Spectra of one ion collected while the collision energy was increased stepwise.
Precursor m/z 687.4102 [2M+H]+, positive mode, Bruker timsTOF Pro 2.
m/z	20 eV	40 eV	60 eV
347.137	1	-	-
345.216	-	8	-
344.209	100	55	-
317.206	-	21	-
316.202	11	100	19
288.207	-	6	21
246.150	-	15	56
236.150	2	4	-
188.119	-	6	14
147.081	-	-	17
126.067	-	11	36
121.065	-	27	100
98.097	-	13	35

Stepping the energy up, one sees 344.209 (C18H26N5O2+) lose its lead to 121.065 (C8H9O+).
Q: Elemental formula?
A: C18H25N5O2
Q: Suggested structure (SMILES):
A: CCc1nnnn1CC(=O)N1CCCCCC1c1ccc(OC)cc1
Q: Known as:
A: 2-(5-ethyl-1H-1,2,3,4-tetrazol-1-yl)-1-[2-(4-methoxyphenyl)azepan-1-yl]ethan-1-one
